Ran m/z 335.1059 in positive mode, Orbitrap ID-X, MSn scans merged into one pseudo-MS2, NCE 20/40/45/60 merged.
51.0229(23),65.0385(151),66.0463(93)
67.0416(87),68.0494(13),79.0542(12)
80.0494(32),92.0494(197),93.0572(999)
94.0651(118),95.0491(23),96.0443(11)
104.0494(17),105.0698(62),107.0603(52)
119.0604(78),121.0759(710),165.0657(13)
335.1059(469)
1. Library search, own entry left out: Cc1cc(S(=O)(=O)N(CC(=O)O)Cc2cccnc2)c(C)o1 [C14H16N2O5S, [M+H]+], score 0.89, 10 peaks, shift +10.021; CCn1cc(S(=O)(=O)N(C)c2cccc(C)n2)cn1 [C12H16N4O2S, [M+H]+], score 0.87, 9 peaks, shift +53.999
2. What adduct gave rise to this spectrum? [M+H]+
3. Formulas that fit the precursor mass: C16H18N2O4S (-0.3 ppm), C15H20ClFO5 (+0.9 ppm), C10H21Cl2FN4O3 (+3.4 ppm); 45 CHNOPSFCl formulas within 5 ppm
4. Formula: C16H18N2O4S
5. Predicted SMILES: CCc1ccccc1S(=O)(=O)N(CC(=O)O)Cc1cccnc1
